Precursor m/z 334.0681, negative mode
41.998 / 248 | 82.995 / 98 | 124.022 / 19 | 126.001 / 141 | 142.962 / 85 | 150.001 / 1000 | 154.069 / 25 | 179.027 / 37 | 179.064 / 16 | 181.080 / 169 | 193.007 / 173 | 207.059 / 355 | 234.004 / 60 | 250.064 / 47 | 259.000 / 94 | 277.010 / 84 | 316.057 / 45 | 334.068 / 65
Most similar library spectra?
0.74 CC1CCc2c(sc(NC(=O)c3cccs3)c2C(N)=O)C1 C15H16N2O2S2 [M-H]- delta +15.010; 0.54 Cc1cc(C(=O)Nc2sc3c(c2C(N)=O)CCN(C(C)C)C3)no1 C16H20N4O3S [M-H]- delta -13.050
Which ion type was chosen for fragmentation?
[M-H]-
Theoretical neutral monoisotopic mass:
335.0762
Possible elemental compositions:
C13H19FNO4PS (-0.8 ppm), C11H13F3N5O2P (-1.6 ppm), C15H17N3O2S2 (-2.5 ppm), C7H19ClFN7OS2 (-3.4 ppm), C15H14F5NS (-4.0 ppm); 45 CHNOPSFCl formulas within 5 ppm
Give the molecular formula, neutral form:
C15H17N3O2S2
Write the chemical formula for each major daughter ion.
207.059 C10H11N2OS-; 193.007 C8H5N2O2S-; 181.080 C9H13N2S-; 150.001 C7H4NOS-; 41.998 CNO-
Loss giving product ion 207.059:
C5H5NOS
Which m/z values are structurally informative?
41.998 = cyanate
Output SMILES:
CCN1CCc2c(sc(NC(=O)c3cccs3)c2C(N)=O)C1
Instrument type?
Orbitrap ID-X
Energy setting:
NCE 45
